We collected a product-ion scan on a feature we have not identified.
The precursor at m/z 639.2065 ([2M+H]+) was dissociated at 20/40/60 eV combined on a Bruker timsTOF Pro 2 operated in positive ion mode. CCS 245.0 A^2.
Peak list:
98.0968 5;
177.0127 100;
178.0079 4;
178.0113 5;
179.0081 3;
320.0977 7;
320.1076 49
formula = C15H17N3O3S
name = 4-methyl-1-[5-(1H-pyrazol-3-yl)thiophene-2-carbonyl]piperidine-2-carboxylic acid
smiles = CC1CCN(C(=O)c2ccc(-c3cc[nH]n3)s2)C(C(=O)O)C1
